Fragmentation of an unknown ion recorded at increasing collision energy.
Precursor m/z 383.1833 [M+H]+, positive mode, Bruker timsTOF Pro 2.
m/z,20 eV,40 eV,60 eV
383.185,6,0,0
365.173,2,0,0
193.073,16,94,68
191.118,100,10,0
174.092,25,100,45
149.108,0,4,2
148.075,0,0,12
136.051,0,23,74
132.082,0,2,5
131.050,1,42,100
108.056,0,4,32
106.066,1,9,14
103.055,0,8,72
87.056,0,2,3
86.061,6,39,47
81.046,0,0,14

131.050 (C9H7O+) becomes the base peak at high energy, while 191.118 (C11H15N2O+) holds that role at low energy.
Q: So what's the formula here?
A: C19H22N6O3
Q: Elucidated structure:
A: Cn1c(=O)c2nc(CN3CCNC(=O)CC3c3ccccc3)[nH]c2n(C)c1=O
Q: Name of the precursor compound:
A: 1,3-dimethyl-8-[(5-oxo-7-phenyl-1,4-diazepan-1-yl)methyl]-2,3,6,9-tetrahydro-1H-purine-2,6-dione
